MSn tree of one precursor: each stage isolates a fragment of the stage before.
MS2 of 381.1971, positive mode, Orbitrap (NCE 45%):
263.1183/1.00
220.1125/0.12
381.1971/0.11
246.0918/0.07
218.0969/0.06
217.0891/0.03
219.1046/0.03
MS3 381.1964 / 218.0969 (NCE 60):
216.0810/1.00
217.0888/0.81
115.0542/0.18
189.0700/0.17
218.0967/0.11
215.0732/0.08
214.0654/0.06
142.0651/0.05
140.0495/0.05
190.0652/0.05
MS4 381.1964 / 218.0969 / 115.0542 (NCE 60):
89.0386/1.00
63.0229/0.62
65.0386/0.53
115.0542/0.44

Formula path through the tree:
C26H25N2O+, minus C10H13NO gives C16H12N+, minus C7H5N gives C9H7+
- What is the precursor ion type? [M+H]+
- Formula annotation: C26H24N2O
- Compound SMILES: CCC(NC(=O)c1c(C)c(-c2ccccc2)nc2ccccc12)c1ccccc1
